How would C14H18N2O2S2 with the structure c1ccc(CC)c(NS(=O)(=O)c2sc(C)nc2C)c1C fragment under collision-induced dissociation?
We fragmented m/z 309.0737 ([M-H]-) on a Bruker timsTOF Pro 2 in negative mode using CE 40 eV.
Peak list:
over 30% | 69.9887 70.9970 111.0149 [C5H5NS-] 112.0222 [C5H6NS-] 134.0975 [C9H12N-]
5 to 30% | 174.9770 [C5H5NO2S2-] 175.9836 [C5H6NO2S2-] 309.0747 [C14H17N2O2S2-]
up to 5% | 98.0069 [C4H4NS-]
CCS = 167.4
